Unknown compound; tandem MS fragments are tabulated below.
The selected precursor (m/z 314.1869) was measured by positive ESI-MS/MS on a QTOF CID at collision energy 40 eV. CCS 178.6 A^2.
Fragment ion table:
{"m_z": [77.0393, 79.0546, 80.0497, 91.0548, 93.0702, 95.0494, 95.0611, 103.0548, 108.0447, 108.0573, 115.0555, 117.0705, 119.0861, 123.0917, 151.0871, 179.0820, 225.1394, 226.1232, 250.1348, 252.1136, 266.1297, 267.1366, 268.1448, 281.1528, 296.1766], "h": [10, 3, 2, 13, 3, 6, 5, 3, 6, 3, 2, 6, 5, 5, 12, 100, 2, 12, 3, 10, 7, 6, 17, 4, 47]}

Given [M+H]+, one obtains M = 314.1869 - 1.0073 = 313.1796 Da.
How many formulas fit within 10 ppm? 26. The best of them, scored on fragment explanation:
C10H25ClFN7O +1.0 ppm, 64%
C15H24FN3O3 -1.7 ppm, 79%
C18H23N3O2 +1.9 ppm, 92%
C8H21F2N9O2 +3.2 ppm, 70%
C13H24ClN7 +4.6 ppm, 73%
Formula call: C18H23N3O2 | +1.9 ppm | RDBE 9
Which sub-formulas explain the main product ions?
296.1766 C18H22N3O+, loss of water (H2O)
268.1448 C16H18N3O+, loss of C2H6O
179.0820 C9H11N2O2+, loss of C9H13N
151.0871 C8H11N2O+, loss of C10H13NO
91.0548 C7H7+, loss of C11H17N3O2; benzyl/tropylium
Parts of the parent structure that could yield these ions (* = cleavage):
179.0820 *C(=O)c1c(CC)c(CC)n[nH]c1=O
151.0871 *c1c(CC)c(CC)n[nH]c1=O
91.0548 *c1ccc(C)c(*)c1
Output: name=5,6-diethyl-N-(3-ethyl-4-methylphenyl)-3-oxo-2,3-dihydropyridazine-4-carboxamide; formula=C18H23N3O2; smiles=CCc1cc(NC(=O)c2c(CC)c(CC)n[nH]c2=O)ccc1C
